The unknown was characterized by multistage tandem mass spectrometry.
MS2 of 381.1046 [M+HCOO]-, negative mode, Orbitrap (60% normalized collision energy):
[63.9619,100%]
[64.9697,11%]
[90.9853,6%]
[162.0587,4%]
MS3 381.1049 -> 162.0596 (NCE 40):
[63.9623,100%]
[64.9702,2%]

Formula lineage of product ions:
C13H19F2N4O5S- -(C7H7F2N3O3)-> C6H12NO2S-
{"formula": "C12H18F2N4O3S", "smiles": "CC1CCN(C(=O)Nc2cnn(CC(F)F)c2)CCS1(=O)=O"}
